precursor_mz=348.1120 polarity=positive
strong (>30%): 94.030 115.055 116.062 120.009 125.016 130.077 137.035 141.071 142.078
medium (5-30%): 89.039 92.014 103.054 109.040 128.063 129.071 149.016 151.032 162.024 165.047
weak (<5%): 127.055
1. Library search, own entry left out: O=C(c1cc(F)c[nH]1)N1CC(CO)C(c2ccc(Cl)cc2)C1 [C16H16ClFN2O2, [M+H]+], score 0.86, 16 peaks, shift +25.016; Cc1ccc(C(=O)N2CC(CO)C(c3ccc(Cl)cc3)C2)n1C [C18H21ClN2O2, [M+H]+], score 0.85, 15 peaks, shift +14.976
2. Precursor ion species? [M+H]+
3. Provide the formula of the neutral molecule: C17H18ClN3O3
4. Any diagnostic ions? 125.016 = chlorobenzyl
5. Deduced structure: NC(=O)c1c[nH]c(C(=O)N2CC(CO)C(c3ccc(Cl)cc3)C2)c1
6. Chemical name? 5-[(3R,4S)-3-(4-chlorophenyl)-4-(hydroxymethyl)pyrrolidine-1-carbonyl]-1H-pyrrole-3-carboxamide
7. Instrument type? Bruker timsTOF Pro 2
8. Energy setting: 60 eV
9. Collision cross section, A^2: 190.4
